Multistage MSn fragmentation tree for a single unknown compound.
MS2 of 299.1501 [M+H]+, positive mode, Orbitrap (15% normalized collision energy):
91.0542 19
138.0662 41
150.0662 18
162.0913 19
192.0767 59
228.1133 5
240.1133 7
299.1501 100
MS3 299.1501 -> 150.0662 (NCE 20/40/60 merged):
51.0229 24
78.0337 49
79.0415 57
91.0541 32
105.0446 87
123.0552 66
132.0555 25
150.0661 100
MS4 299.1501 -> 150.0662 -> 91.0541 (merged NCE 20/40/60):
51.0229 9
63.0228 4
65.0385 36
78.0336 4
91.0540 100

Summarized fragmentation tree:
C16H19N4O2+ -(C9H11NO)-> C7H8N3O+ -(HN3O)-> C7H7+
formula: C16H18N4O2
class: Pyridinecarboxylic acids and derivatives
smiles: c1cnccc1C(=O)NNCCC(=O)NCc1ccccc1
name: Nialamide
